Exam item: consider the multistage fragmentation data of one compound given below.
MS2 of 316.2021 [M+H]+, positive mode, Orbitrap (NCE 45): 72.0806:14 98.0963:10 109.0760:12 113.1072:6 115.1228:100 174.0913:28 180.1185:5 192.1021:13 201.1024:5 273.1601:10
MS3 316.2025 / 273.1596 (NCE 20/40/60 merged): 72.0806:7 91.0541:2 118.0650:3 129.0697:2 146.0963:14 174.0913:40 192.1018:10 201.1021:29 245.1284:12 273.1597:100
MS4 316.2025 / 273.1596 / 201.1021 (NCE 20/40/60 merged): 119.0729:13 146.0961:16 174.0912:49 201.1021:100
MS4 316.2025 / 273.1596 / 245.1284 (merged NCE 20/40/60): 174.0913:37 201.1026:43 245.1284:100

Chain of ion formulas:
C18H26N3O2+, minus C2H5N gives C16H21N2O2+, minus C4H8O gives C12H13N2O+
C18H26N3O2+, minus C2H5N gives C16H21N2O2+, minus C2H4 gives C14H17N2O2+
Chemical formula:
C18H25N3O2
Canonical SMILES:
CCN1CCN(C(=O)Cc2cccc(N3CCCC3=O)c2)CC1
